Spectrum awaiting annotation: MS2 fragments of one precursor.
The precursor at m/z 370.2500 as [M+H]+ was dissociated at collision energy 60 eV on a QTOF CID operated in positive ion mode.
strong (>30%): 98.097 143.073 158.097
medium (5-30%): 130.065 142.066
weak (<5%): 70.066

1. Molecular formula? C22H31N3O2
2. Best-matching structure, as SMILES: C1CN(CC2CCOC2)CCC1NC(=O)Cc1c[nH]c2c(CC)cccc12
3. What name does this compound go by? 2-(7-ethyl-1H-indol-3-yl)-N-{1-[(oxolan-3-yl)methyl]piperidin-4-yl}acetamide
